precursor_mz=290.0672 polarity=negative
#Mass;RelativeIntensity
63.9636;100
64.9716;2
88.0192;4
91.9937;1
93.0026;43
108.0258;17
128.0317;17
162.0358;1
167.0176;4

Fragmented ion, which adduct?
[M-H]-
What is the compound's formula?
C12H15F2NO3S
Peak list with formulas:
128.0317 C6H4F2N-, 108.0258 C6H3FN-, 93.0026 C2H5O2S-, 88.0192 C6H2N-, 63.9636 O2S-
Structure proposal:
CC(C)S(=O)(=O)C(C)C(=O)Nc1cc(F)ccc1F
Instrument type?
Bruker timsTOF Pro 2
Which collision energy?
60 eV
CCS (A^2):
159.3
